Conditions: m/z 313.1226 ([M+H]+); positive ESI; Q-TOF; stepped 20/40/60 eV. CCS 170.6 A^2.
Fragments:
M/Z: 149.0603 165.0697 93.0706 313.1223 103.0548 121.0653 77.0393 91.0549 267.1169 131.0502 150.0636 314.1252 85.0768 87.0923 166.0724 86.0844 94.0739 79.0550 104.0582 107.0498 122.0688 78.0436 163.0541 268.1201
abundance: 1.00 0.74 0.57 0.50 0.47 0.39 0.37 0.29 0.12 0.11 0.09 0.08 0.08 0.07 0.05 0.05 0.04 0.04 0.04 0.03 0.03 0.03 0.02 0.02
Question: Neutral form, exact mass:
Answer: 312.1144
Question: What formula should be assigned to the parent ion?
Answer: C14H21N2O4S+
Question: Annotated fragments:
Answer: 149.0603 C9H9O2+, 103.0548 C8H7+, 93.0706 C7H9+
Question: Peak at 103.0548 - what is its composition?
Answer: C8H7+
Question: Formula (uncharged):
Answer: C14H20N2O4S
Question: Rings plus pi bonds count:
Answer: 6
Question: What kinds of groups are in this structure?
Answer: carboxylic acid, tertiary amine, sulfonamide, benzene ring, piperazine
Question: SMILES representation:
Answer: Cc1ccccc1C(C(=O)O)N1CCN(S(C)(=O)=O)CC1
